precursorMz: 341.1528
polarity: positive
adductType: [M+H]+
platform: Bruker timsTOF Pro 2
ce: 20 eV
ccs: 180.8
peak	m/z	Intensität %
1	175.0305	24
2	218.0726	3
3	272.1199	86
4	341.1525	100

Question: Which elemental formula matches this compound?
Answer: C17H17FN6O
Question: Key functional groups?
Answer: amide, benzene ring, piperidine, aryl fluoride
Question: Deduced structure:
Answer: O=C(c1cc2nccnc2cc1F)N1CCCC(Cn2cncn2)C1
